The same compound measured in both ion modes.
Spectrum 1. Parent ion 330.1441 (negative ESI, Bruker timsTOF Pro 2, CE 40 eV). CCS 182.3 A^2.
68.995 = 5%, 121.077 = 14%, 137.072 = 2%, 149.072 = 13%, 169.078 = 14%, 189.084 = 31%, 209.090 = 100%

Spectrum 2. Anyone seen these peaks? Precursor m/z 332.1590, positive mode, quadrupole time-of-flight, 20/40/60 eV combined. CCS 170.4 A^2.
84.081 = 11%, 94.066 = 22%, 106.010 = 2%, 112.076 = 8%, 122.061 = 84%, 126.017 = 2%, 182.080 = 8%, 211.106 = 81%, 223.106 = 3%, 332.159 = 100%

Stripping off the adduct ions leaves 331.1514 from 330.1441 as [M-H]-; 331.1517 from 332.1590 as [M+H]+.
FORMULA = C15H20F3N3O2
FRAGMENTS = from the [M+H]+ precursor, 211.106 C8H14F3N2O+, 182.080 C7H11F3NO+, 112.076 C6H10NO+, 84.081 C5H10N+
SMILES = Cc1ccc(O)c(CN2CCCC(C(=O)NCC(F)(F)F)C2)n1
